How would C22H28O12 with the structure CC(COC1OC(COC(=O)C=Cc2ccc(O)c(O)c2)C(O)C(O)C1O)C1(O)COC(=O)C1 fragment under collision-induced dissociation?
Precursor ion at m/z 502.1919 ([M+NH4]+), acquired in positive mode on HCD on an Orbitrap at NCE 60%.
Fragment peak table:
[163.0392,1.000]
[135.0442,0.261]
[145.0285,0.249]
[117.0335,0.101]
[147.0442,0.071]
[89.0385,0.056]
[107.0492,0.025]
[81.0332,0.024]
[119.0492,0.023]
